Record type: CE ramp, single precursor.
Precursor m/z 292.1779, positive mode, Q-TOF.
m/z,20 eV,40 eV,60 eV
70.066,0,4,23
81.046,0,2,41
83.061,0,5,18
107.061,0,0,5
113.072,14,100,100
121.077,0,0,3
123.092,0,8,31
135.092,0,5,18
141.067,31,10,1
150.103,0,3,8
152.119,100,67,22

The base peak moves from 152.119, C8H14N3+, at the lowest energy to 113.072, C5H9N2O+, at the highest.
Q: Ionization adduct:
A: [M+H]+
Q: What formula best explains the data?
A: C14H21N5O2
Q: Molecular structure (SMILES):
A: O=C(CN1CCCNC1=O)N1CCCC(c2ccn[nH]2)C1
